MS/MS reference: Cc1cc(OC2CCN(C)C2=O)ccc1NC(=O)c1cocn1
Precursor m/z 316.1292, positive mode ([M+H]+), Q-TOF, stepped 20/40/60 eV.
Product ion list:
+++ (> 30 %): m/z 96.0083, 98.0603, 99.0677, 190.0740, 218.0696, 298.1190, 316.1299
++ (5–30 %): m/z 122.0605, 124.0517, 134.0607, 145.0525, 146.0602, 161.0740, 171.0556, 189.0687, 200.0590, 203.1184, 220.1212, 227.0822, 245.0931
CCS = 167.4
